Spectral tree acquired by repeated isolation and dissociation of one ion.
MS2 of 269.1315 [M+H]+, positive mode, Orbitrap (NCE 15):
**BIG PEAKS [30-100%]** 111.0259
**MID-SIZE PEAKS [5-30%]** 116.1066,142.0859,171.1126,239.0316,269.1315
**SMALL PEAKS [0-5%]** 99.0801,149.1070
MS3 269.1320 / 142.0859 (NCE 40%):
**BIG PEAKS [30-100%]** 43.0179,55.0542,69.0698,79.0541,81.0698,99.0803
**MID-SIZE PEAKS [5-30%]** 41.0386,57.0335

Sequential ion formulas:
C13H21N2O2S+, minus C6H9NS gives C7H12NO2+
FORMULA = C13H20N2O2S
SMILES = Cc1ccsc1CNC(=O)NCC1CCOCC1
